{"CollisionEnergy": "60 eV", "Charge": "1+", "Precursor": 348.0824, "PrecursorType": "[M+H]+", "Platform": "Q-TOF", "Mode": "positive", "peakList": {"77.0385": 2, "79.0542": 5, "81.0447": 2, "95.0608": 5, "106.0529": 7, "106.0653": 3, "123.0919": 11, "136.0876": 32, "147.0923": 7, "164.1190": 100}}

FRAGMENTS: 164.1190 C9H14N3+; 147.0923 C9H11N2+; 136.0876 C7H10N3+; 106.0529 C6H6N2+; 95.0608 C5H7N2+
FORMULA: C15H18BrN5
SMILES: Cc1nc2c(c(NCc3cc(Br)cnc3N)n1)CCCC2
